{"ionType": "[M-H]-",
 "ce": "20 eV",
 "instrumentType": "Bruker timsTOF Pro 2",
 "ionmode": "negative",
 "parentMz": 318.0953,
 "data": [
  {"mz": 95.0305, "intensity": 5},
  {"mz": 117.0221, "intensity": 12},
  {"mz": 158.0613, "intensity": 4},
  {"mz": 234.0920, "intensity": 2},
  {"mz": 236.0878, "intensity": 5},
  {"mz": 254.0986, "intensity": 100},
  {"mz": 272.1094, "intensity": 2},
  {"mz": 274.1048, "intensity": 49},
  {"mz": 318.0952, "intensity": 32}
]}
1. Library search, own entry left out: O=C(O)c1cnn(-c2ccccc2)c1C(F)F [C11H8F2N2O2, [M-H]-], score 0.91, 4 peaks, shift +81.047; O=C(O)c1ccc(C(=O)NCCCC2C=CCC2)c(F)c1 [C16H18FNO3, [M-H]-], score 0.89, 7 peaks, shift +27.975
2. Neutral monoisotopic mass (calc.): 319.1020
3. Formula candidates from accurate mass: C17H15F2NO3 (+1.8 ppm), C7H22ClN7OS2 (+3.1 ppm), C9H20ClF2N5OS (-6.1 ppm), C10H20F3N3OS2 (+8.1 ppm); 56 CHNOPSFCl formulas within 10 ppm
4. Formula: C17H15F2NO3
5. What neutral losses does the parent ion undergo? CO2 (carbon dioxide) to 274.1048
6. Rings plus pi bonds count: 10
7. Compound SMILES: O=C(O)c1ccc(C(=O)NCCCc2cccc(F)c2)c(F)c1
